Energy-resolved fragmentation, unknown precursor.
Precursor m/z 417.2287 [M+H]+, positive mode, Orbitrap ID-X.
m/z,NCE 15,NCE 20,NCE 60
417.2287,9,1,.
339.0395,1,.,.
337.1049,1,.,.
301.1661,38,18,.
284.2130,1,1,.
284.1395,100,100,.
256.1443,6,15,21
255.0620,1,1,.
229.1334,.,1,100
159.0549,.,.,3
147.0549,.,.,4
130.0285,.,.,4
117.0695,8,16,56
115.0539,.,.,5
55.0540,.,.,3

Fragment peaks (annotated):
301.1661 C16H21N4O2+, 284.1395 C16H18N3O2+, 256.1443 C15H18N3O+, 117.0695 C9H9+
Which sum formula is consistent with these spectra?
C25H28N4O2
Any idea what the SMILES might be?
O=C(Cn1nc(N2CCCCCC2)c2ccccc2c1=O)NC1CCc2ccccc21
Give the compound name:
2-[4-(AZEPAN-1-YL)-1-OXO-1,2-DIHYDROPHTHALAZIN-2-YL]-N-(2,3-DIHYDRO-1H-INDEN-1-YL)ACETAMIDE
